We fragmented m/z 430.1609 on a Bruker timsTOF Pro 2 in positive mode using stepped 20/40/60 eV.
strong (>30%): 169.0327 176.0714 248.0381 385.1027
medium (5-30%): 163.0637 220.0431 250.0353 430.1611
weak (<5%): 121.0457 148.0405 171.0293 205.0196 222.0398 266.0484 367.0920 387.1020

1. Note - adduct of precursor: [M+H]+
2. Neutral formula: C22H24FN3O3S
3. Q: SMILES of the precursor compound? c1cc(-c2nc(C(=O)NCC(c3cccc(F)c3)N(C)C)cs2)cc(OC)c1OC
4. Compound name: 2-(3,4-dimethoxyphenyl)-N-[2-(dimethylamino)-2-(3-fluorophenyl)ethyl]-1,3-thiazole-4-carboxamide
